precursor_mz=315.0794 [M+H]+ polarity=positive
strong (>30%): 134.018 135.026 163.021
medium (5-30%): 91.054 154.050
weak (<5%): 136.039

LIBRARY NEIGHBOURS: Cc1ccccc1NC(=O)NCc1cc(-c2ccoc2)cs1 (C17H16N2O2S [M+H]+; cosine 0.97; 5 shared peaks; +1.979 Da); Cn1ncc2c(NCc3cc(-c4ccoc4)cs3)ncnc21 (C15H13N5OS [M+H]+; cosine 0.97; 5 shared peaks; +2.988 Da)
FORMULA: C16H14N2O3S
PRECURSOR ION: C16H15N2O3S+
FRAGMENTS: 163.021 C9H7OS+, 135.026 C8H7S+, 134.018 C8H6S+
SMILES: Cn1cccc(C(=O)NCc2cc(-c3ccoc3)cs2)c1=O
INSTRUMENT: Orbitrap ID-X
COLLISION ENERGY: NCE 60%
